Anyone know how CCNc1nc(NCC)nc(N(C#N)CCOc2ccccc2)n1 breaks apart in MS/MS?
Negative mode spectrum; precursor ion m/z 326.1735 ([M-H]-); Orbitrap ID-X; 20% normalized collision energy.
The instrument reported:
strong at m/z 66.0092, 93.0341 [C6H5O-], 232.1317 [C10H14N7-].
